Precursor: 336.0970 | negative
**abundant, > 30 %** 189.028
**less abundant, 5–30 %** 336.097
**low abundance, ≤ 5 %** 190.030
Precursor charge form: [M-H]-
Top-ranked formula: C16H14F3N3O2
What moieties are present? amide; benzene ring; pyridine; trifluoromethyl
What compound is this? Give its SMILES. C(=O)(NCc1ccc(NC(C)=O)cc1)c1ccc(C(F)(F)F)cn1
Which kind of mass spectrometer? Bruker timsTOF Pro 2
Which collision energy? 20 eV
Collision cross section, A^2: 186.4
